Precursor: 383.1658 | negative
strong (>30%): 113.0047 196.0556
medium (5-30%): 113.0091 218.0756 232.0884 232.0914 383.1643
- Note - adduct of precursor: [M-H]-
- Candidate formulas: C19H24N6OS (-0.4 ppm), C17H31Cl2FN2O2 (-4.1 ppm), C10H25ClN10O4 (-4.7 ppm), C14H30FN4O3PS (-7.7 ppm); 90 CHNOPSFCl formulas within 10 ppm
- MolecularFormula: C19H24N6OS
- Output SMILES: n1nc(SCC(=O)NCCCn2cccn2)n(-c2cc(C)ccc2C)c1C
- Which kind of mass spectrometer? Bruker timsTOF Pro 2
- Which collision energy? 20 eV
- CCS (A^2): 190.4
